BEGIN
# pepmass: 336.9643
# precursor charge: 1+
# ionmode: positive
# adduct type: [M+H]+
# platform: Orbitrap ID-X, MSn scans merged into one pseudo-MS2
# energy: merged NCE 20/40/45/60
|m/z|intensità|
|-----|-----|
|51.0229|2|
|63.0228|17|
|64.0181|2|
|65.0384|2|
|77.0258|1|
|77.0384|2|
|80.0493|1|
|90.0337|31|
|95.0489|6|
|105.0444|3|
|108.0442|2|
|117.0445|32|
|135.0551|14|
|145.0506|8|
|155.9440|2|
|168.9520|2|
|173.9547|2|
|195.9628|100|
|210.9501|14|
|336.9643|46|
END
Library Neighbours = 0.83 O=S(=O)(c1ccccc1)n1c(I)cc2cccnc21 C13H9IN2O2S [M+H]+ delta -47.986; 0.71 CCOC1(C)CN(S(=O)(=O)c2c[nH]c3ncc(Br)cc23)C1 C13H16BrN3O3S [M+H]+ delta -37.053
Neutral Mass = 335.9568
Formula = C13H9BrN2O2S
Groups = benzene ring, pyridine, aryl bromide
Smiles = c1cccc(S(=O)(=O)n2ccc3cc(Br)cnc32)c1
